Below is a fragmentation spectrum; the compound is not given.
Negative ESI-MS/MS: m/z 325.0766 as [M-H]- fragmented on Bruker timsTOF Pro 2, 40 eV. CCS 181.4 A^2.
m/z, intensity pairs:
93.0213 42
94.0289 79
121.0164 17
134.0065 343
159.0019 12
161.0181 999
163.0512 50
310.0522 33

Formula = C16H14N4O2S
Smiles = CC(NC(=O)c1ccncc1O)c1nc(-c2cccnc2)cs1
